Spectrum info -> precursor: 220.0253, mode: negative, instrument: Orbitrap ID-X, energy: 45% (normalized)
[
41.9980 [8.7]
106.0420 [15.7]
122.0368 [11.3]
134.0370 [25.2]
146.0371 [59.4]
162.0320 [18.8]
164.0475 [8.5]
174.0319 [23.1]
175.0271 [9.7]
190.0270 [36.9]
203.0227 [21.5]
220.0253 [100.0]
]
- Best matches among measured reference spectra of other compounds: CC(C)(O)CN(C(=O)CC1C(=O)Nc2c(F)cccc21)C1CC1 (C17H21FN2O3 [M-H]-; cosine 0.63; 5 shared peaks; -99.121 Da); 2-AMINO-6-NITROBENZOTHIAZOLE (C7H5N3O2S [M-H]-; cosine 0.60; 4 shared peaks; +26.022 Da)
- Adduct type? [M-H]-
- So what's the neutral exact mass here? 221.0324
- Formulas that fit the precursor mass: C10H7NO5 (+0.7 ppm), C8H9F2NO2S (+1.7 ppm), C11H11NS2 (-3.2 ppm), C7H8FNO6 (-4.5 ppm), C5H8ClN5O3 (+4.6 ppm); 7 CHNOPSFCl formulas within 5 ppm
- What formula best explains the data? C10H7NO5
- MS2 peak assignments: 190.0270 C10H6O4-; 146.0371 C9H6O2-; 134.0370 C8H6O2-
- Which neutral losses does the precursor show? NO (nitric oxide) to 190.0270
- RDBE: 8
- Compound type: Phenylpropanoids and polyketides / Coumarins and derivatives
- Structure, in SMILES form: Cc1cc(=O)oc2c([N+](=O)[O-])c(O)ccc12
- What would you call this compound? 7-Hydroxy-4-methyl-8-nitrocoumarin
